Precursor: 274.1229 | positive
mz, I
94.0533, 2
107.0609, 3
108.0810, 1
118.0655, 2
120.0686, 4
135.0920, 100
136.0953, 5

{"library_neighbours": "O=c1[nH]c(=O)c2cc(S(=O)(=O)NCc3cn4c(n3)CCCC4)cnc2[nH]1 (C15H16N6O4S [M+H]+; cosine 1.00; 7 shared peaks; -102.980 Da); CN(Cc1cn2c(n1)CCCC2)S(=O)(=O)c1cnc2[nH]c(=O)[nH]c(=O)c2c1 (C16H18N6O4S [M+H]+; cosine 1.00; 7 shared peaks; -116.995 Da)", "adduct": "[M+H]+", "formula": "C11H19N3O3S", "fragments": "135.0920 C8H11N2+, 120.0686 C7H8N2+, 107.0609 C6H7N2+", "groups": "methoxy, sulfonamide, imidazole", "smiles": "n12cc(CNS(=O)(=O)CCOC)nc1CCCC2", "instrument": "Bruker timsTOF Pro 2", "collision_energy": "40 eV", "ccs": "160.3"}
